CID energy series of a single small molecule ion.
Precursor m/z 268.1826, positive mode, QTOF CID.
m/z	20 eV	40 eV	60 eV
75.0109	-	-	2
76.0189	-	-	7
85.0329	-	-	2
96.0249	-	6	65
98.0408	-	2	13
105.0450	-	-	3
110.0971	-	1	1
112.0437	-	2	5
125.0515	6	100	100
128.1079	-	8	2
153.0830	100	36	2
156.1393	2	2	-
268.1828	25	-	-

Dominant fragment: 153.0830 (C8H10FN2+) at low energy, 125.0515 (C6H6FN2+) at high energy.
What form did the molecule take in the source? [M+H]+. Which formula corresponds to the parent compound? C14H22FN3O. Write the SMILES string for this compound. CC1CN(CCCNc2ccc(F)cn2)CC(C)O1.
